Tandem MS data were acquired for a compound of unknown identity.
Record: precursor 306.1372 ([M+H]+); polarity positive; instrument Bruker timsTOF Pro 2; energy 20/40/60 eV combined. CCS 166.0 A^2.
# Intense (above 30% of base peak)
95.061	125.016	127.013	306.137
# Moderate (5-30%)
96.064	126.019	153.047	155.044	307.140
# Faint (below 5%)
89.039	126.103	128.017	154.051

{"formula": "C16H20ClN3O", "groups": "amide, benzene ring, imidazole, aryl chloride", "smiles": "CN(Cc1nccn1C)C(=O)C(C)(C)c1ccccc1Cl"}
